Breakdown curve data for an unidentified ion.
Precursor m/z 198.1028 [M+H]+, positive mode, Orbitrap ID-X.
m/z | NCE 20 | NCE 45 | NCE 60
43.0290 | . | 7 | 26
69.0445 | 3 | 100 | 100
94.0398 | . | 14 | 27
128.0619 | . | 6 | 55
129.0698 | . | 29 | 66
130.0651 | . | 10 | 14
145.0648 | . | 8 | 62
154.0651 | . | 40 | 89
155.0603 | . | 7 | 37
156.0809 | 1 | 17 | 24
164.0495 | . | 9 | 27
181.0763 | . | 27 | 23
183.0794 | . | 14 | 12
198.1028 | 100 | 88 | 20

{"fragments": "181.0763 C12H9N2+; 164.0495 C12H6N+; 94.0398 C4H4N3+", "formula": "C12H11N3", "smiles": "Nc1nccc(C=Cc2ccccc2)n1"}
